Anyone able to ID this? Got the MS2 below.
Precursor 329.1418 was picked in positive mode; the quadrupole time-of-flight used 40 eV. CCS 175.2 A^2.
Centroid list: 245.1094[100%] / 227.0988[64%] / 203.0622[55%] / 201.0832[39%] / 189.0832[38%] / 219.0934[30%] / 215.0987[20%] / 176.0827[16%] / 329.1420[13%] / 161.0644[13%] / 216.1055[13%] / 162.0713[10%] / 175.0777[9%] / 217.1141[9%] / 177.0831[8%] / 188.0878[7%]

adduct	[M+H]+
neutral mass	328.1336
formula	C17H17FN4O2
rdbe	11
groups	alcohol, aniline nitrogen, benzene ring, pyridine, pyrrolidine, aryl fluoride
smiles	Cc1cc(N2CC(O)CC2c2nnc(C)o2)c2cc(F)ccc2n1
